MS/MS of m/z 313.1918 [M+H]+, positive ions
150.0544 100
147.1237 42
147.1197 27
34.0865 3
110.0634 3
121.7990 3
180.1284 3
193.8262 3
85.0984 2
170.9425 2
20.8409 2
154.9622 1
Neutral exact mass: 312.1838. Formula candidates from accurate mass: C16H25FN2O3 (-1.3 ppm), C19H24N2O2 (+2.4 ppm), C9H25FN8OS (-3.5 ppm), C13H29ClN2O4 (+9.4 ppm); 26 CHNOPSFCl formulas within 10 ppm. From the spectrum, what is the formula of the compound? C19H24N2O2. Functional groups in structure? amide; benzene ring; pyridine. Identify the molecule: N-[2-(4-ethylphenyl)propan-2-yl]-2-(4-methyl-2-oxo-1,2-dihydropyridin-1-yl)acetamide. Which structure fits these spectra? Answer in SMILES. CCc1ccc(C(C)(C)NC(=O)Cn2ccc(C)cc2=O)cc1. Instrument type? Bruker timsTOF Pro 2. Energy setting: 20 eV. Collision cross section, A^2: 252.1.
